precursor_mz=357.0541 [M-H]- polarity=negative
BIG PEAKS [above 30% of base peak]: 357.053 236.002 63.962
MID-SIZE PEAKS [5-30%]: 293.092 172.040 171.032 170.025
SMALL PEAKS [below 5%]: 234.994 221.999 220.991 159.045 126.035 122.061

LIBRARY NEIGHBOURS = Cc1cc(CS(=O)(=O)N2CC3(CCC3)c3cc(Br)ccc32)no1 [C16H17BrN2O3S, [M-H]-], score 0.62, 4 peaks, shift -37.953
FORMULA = C17H14N2O5S
GROUPS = phenol, sulfonic acid, benzene ring
SMILES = c1ccc2c(N=Nc3cc(C)ccc3O)c(O)cc(S(=O)(=O)O)c2c1
NAME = Calmagite
INSTRUMENT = Orbitrap ID-X
COLLISION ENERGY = NCE 30
